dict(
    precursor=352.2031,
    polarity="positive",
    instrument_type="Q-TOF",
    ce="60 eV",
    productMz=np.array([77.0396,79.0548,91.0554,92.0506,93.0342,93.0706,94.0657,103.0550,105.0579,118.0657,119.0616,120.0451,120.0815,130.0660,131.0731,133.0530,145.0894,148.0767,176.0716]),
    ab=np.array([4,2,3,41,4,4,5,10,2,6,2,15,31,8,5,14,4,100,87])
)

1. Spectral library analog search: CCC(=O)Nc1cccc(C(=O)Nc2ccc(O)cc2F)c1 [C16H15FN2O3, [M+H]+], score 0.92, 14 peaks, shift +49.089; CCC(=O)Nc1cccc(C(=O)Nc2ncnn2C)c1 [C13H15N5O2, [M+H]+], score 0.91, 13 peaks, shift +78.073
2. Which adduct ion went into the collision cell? [M+H]+
3. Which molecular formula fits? C21H25N3O2
4. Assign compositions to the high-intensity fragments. 176.0716 C10H10NO2+; 148.0767 C9H10NO+; 92.0506 C6H6N+
5. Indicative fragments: 77.0396 = phenyl
6. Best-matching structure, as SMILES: CCC(=O)Nc1cccc(C(=O)NCC(C)N2CCc3ccccc32)c1
